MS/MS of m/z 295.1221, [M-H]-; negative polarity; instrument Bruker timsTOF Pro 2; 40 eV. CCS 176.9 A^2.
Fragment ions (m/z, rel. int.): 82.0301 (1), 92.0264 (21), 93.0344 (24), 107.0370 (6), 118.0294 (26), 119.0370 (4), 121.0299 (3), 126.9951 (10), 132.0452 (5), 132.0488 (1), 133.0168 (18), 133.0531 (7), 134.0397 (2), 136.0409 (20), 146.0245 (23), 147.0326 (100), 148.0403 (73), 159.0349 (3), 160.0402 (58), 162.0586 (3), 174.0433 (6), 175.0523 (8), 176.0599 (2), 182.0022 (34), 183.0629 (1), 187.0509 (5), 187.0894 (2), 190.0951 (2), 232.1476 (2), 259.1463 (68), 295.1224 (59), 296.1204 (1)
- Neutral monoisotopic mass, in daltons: 296.1292
- Precursor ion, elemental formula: C15H20ClN2O2-
- Anyone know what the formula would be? C15H21ClN2O2
- What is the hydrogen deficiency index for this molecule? 6
- Resolved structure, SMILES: O=C(NCCN1CCCCCC1)c1cc(O)ccc1Cl
